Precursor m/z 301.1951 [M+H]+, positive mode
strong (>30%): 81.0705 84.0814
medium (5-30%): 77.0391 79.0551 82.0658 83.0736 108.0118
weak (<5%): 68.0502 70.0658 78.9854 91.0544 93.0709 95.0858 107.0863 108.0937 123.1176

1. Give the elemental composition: C15H28N2O2S
2. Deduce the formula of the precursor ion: C15H29N2O2S+
3. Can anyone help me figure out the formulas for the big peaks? 84.0814 C5H10N+, 82.0658 C5H8N+, 81.0705 C6H9+, 79.0551 C6H7+, 77.0391 C6H5+
4. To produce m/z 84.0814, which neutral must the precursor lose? C10H19NO2S
5. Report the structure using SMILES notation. C(NC1CCN(S(C)(=O)=O)CC1)C1C(C)=CCCC1C
6. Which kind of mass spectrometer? Bruker timsTOF Pro 2
7. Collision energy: 60 eV
8. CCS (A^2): 168.8
